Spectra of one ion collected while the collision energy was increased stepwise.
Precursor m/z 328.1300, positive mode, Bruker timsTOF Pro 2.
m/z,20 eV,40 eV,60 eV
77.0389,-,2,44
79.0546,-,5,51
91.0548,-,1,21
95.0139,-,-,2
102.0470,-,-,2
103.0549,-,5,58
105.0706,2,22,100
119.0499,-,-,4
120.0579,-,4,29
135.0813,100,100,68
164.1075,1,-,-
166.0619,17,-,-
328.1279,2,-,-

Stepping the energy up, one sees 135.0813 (C9H11O+) lose its lead to 105.0706 (C8H9+).
Q: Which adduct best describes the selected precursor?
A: [M+H]+
Q: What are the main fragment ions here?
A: 166.0619 C7H8N3O2+, 135.0813 C9H11O+, 105.0706 C8H9+, 103.0549 C8H7+, 91.0548 C7H7+, 79.0546 C6H7+, 77.0389 C6H5+
Q: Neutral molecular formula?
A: C17H17N3O4
Q: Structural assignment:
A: n1c(CNC(=O)C(C)c2ccc(OC)cc2)noc1-c1ccco1
